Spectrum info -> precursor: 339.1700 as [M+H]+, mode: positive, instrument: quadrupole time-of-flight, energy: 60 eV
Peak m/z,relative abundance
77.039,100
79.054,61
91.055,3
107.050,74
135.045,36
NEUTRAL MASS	338.1630
PRECURSOR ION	C20H23N2O3+
FRAGMENTS	107.050 C7H7O+, 79.054 C6H7+, 77.039 C6H5+
DIAGNOSTIC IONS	91.055 = benzyl/tropylium; 77.039 = phenyl
FORMULA	C20H22N2O3
RDBE	11
GROUPS	amide; lactam; phenol; benzene ring
SMILES	Cc1c(O)cccc1C(=O)NCC1CC(=O)N(C)C1c1ccccc1
